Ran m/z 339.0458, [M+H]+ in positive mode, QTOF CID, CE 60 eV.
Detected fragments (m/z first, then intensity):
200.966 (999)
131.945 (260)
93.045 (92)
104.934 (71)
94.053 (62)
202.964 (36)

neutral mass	338.0378
fragments	200.966 C6H6BrN2O+; 94.053 C5H6N2+; 93.045 C5H5N2+
formula	C13H15BrN4O2
smiles	COc1ccc(N(C)C(=O)c2nn(C)c(C)c2Br)nc1
name	4-bromo-N-(5-methoxypyridin-2-yl)-N,1,5-trimethyl-1H-pyrazole-3-carboxamide
